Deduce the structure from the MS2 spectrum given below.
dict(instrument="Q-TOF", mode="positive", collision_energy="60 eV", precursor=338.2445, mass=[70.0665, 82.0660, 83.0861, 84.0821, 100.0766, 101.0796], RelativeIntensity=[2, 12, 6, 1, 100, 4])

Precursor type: [M+H]+. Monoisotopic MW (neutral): 337.2365. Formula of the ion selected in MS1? C18H32N3O3+. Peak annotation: 100.0766 C5H10NO+, 83.0861 C6H11+, 82.0660 C5H8N+. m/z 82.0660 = C5H8N+. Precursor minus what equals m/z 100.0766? C13H22N2O2. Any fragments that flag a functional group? 70.0665 = pyrrolinium (proline/pyrrolidine immonium). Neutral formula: C18H31N3O3. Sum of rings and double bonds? 5. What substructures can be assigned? amide, alcohol, tertiary amine, piperidine, pyrrolidine. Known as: N-(1-cyclohexanecarbonylpiperidin-4-yl)-2-[(3S)-3-hydroxypyrrolidin-1-yl]acetamide. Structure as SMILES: O=C(CN1CCC(O)C1)NC1CCN(C(=O)C2CCCCC2)CC1.
